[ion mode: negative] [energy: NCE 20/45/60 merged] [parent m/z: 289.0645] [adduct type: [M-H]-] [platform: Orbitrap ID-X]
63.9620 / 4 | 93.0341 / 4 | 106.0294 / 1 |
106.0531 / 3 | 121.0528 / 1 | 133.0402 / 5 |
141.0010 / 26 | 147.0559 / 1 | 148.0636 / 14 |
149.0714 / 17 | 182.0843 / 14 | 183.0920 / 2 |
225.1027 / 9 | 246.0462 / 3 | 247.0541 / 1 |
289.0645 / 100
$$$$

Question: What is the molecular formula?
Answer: C14H14N2O3S
Question: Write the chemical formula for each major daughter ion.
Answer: 246.0462 C12H10N2O2S-, 149.0714 C8H9N2O-, 148.0636 C8H8N2O-, 141.0010 C6H5O2S-, 133.0402 C7H5N2O-, 106.0531 C6H6N2-, 63.9620 O2S-
Question: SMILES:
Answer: CC(=O)Nc1ccc(NS(=O)(=O)c2ccccc2)cc1
